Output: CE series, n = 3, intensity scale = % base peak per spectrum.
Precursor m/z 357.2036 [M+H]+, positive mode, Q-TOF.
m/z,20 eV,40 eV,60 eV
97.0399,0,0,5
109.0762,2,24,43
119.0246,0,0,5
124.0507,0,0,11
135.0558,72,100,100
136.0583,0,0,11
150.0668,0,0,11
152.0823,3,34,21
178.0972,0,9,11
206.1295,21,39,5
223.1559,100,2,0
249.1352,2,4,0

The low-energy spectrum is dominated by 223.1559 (C11H19N4O+), the high-energy spectrum by 135.0558 (C7H7N2O+).
Fragments	223.1559 C11H19N4O+, 206.1295 C11H16N3O+, 178.0972 C9H12N3O+, 152.0823 C7H10N3O+, 150.0668 C7H8N3O+, 135.0558 C7H7N2O+, 124.0507 C5H6N3O+, 109.0762 C6H9N2+
Formula	C18H24N6O2
Smiles	CCn1ccnc(N2CCC(NC(=O)Nc3ccnc(C)c3)CC2)c1=O
Name	3-[1-(4-ethyl-3-oxo-3,4-dihydropyrazin-2-yl)piperidin-4-yl]-1-(2-methylpyridin-4-yl)urea
